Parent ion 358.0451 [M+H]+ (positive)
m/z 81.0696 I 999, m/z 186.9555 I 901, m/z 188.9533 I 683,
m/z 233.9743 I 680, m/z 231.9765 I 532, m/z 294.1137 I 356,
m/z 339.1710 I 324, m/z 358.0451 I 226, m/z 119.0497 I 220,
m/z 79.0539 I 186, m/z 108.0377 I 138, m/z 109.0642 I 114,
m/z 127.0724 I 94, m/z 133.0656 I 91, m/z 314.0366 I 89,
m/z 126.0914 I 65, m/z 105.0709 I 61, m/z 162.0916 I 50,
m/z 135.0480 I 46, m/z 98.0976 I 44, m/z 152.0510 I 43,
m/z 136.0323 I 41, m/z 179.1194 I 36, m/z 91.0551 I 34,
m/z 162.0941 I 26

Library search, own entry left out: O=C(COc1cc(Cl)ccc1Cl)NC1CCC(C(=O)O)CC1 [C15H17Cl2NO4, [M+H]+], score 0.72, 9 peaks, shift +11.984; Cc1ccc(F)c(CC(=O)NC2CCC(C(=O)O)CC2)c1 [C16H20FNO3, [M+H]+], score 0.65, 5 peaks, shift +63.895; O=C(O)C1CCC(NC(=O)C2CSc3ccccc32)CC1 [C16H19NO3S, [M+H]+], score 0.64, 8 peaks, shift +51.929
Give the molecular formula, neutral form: C15H17BrFNO3
Report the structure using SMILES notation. O=C(Cc1ccc(F)c(Br)c1)NC1CCC(C(=O)O)CC1
What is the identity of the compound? 4-[2-(3-bromo-4-fluorophenyl)acetamido]cyclohexane-1-carboxylic acid
Which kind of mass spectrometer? Bruker timsTOF Pro 2
Energy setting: 20/40/60 eV combined
Collision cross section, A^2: 181.6
